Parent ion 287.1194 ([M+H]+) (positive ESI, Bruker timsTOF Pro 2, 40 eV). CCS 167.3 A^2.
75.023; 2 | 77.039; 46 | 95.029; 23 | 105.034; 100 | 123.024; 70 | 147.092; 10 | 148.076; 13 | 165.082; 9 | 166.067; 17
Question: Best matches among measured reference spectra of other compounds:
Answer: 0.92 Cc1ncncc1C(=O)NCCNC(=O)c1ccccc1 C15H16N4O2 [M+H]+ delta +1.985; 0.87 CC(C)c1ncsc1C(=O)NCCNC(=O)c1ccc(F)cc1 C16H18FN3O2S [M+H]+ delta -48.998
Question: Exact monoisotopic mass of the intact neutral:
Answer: 286.1118
Question: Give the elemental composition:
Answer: C16H15FN2O2
Question: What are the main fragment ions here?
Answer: 166.067 C9H9FNO+; 165.082 C9H10FN2+; 148.076 C9H10NO+; 147.092 C9H11N2+; 123.024 C7H4FO+; 105.034 C7H5O+; 95.029 C6H4F+; 77.039 C6H5+
Question: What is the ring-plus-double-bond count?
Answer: 10
Question: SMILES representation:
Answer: O=C(NCCNC(=O)c1ccc(F)cc1)c1ccccc1
